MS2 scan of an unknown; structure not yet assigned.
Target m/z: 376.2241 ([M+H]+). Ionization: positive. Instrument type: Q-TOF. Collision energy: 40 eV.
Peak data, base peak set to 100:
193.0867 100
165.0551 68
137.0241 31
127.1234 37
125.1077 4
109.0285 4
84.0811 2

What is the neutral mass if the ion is [M+H]+? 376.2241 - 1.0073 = 375.2168 Da.
My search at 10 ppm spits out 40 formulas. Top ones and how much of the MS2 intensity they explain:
C13H29N9O2S +0.9 ppm, 100%
C20H29N3O4 +2.7 ppm, 100%
C15H30ClN7O2 +5.0 ppm, 100%
C14H30N7O3P +5.5 ppm, 100%
C16H25N9O2 +9.9 ppm, 100%
Fragment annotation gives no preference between C20H29N3O4 and C16H25N9O2; C20H29N3O4 is the formula (+2.7 ppm, RDBE 8).
Fragment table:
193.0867 C11H13O3+, loss of C9H17N3O
165.0551 C9H9O3+, loss of C11H21N3O
127.1234 C7H15N2+, loss of C13H15NO4
125.1077 C7H13N2+, loss of C13H17NO4
The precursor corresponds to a C20H29N3O4 species with structure CCOc1ccc(C(=O)NCC(=O)N2CCN3CCCC3C2)cc1OCC.
Stereo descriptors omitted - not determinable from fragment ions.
